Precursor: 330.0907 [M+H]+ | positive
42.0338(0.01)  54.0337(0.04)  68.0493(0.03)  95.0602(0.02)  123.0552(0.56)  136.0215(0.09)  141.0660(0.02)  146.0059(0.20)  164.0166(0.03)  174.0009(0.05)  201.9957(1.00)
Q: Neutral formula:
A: C16H15N3O3S
Q: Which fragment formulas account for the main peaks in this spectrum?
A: 201.9957 C10H4NO2S+, 146.0059 C8H4NS+, 123.0552 C6H7N2O+
Q: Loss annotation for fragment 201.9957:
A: C6H12N2O
Q: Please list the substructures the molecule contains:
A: ester; amide; methoxy; benzene ring; thiophene; pyrazole
Q: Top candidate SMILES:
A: COC(=O)c1sc2ccccc2c1NC(=O)c1c(C)cnn1C
Q: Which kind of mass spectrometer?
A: Orbitrap ID-X
Q: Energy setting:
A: 60% (normalized)
